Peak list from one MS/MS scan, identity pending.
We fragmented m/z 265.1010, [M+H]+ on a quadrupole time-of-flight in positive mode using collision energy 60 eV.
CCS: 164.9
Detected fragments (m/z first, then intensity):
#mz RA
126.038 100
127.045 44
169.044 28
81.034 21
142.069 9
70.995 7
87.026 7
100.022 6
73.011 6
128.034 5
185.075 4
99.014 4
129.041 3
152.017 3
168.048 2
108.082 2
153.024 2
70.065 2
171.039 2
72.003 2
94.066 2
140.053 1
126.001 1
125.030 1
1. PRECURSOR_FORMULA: C13H17N2O2S+
2. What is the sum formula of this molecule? C13H16N2O2S
3. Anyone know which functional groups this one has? amide; furan; thiazole
4. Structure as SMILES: o1cccc1CNC(=O)c1sc(C(C)C)nc1C
5. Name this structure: N-[(furan-2-yl)methyl]-4-methyl-2-(propan-2-yl)-1,3-thiazole-5-carboxamide
